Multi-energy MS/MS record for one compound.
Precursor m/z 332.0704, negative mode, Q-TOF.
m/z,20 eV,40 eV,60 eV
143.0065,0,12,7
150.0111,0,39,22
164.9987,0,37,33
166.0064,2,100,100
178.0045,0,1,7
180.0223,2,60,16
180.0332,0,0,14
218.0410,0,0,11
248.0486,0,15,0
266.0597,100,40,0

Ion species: [M+HCOO]-. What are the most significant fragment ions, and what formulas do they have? 248.0486 C13H11ClNO2-, 180.0223 C9H7ClNO-, 166.0064 C8H5ClNO-, 150.0111 C8H5ClN-, 143.0065 C7H5ClF-. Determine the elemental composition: C13H15ClFNO3. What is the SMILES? O=C(Cc1c(F)cccc1Cl)NCC1(O)CCOC1.
